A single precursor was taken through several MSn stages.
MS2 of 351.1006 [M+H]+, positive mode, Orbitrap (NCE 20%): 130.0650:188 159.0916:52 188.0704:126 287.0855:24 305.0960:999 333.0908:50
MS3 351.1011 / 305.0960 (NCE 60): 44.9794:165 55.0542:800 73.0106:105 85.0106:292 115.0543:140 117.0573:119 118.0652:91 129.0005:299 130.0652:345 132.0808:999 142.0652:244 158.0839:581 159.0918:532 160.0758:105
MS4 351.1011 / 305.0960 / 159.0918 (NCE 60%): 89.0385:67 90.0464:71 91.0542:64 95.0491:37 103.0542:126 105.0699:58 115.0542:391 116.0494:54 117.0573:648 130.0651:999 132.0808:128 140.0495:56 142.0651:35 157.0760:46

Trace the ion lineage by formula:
C16H19N2O5S+, minus CH2O2 gives C15H17N2O3S+, minus C5H6O3S gives C10H11N2+
Anyone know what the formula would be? C16H18N2O5S. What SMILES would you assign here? O=C(NC(Cc1c[nH]c2ccccc12)C(=O)O)C1CCS(=O)(=O)C1.
